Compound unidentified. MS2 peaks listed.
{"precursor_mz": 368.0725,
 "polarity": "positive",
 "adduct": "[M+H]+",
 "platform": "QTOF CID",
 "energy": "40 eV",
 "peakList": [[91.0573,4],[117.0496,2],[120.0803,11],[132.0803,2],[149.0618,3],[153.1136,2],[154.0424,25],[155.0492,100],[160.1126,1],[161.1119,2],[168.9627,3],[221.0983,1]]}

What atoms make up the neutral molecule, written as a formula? C17H18ClNO4S. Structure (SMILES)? COC(=O)Cc1cccc(S(=O)(=O)N(C)c2ccc(C)c(Cl)c2)c1.
